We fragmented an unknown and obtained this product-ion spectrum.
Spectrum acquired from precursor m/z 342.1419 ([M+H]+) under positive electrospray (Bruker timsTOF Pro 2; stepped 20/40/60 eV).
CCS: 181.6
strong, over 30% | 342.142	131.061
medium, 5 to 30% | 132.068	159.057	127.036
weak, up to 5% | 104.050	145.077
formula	C19H17F2N3O
smiles	O=C(Cc1c[nH]c2ncccc12)N(Cc1c(F)cccc1F)C1CC1
